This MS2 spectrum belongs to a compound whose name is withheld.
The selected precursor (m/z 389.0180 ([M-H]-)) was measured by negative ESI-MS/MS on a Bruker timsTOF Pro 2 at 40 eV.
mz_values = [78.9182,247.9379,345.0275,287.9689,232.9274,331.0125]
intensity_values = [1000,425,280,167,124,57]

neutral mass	390.0249
precursor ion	C14H18BrN2O4S-
fragments	345.0275 C13H18BrN2O2S-; 287.9689 C10H11BrNO2S-; 247.9379 C7H7BrNO2S-; 232.9274 C7H6BrO2S-; 78.9182 Br-
neutral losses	CO2 (carbon dioxide) to 345.0275
diagnostic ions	78.9182 = bromide
formula	C14H19BrN2O4S
rdbe	6
groups	carboxylic acid, tertiary amine, sulfonamide, benzene ring, piperidine, aryl bromide
name	2-[4-(5-bromo-2-methylbenzenesulfonamido)piperidin-1-yl]acetic acid
smiles	Cc1ccc(Br)cc1S(=O)(=O)NC1CCN(CC(=O)O)CC1
